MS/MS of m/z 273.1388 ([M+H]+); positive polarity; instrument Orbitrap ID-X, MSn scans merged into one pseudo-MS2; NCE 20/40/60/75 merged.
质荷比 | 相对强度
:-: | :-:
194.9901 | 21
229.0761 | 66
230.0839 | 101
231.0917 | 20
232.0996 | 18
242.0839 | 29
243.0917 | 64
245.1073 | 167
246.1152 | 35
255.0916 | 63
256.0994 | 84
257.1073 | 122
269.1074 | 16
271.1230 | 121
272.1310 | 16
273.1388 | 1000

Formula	C19H16N2
Smiles	c1ccc2c3ccn4cc5c(cc4c-3nc2c1)CCCC5
Name	Sempervirene
Main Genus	Gelsemium
